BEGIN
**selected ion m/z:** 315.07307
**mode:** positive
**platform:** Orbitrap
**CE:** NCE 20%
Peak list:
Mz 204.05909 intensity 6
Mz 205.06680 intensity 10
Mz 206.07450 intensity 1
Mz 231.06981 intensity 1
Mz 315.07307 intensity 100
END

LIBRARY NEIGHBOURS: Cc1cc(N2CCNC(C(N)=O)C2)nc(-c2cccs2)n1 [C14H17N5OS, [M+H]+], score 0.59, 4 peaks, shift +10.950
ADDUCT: [M+H]+
FORMULA: C15H14N4S2
FRAGMENTS: 205.06680 C10H11N3S+; 204.05909 C10H10N3S+
SMILES: C(=NNc1ncnc2sc3c(c12)CCCC3)c1cccs1
